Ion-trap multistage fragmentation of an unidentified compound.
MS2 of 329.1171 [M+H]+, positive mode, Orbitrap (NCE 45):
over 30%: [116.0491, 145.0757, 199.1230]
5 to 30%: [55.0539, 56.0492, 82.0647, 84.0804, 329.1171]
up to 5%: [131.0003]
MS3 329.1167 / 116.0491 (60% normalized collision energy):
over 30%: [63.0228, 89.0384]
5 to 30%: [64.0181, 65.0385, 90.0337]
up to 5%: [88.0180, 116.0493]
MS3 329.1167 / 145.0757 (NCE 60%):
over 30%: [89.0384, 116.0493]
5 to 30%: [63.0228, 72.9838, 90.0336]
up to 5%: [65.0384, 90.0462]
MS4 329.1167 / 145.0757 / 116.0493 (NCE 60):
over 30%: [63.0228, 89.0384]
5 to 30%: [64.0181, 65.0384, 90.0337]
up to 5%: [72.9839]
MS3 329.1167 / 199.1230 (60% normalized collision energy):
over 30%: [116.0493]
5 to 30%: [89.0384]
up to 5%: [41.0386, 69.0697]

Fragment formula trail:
C17H18ClN4O+, minus C9H12ClN3O gives C8H6N+
C17H18ClN4O+, minus C8H9ClN2O gives C9H9N2+, minus CH3N gives C8H6N+
C17H18ClN4O+, minus C4H3ClN2O gives C13H15N2+
1. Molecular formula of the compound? C17H17ClN4O
2. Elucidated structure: N1(Cc2cccc(C#N)c2)CCC(Oc2ncc(Cl)cn2)CC1
